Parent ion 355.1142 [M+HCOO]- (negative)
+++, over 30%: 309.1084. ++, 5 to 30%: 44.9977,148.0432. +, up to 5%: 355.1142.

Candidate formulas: C8H19FN8S2 (+0.6 ppm), C12H20F2N2O3S (-0.9 ppm), C10H14F4N6O (-1.7 ppm), C14H21ClF2O3 (+4.1 ppm); 20 CHNOPSFCl formulas within 5 ppm
What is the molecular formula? C12H20F2N2O3S
Structure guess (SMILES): O=C(NC1CCC(F)(F)CC1)N1CCCS(=O)(=O)CC1
MS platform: Orbitrap ID-X
Energy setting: 15% (normalized)
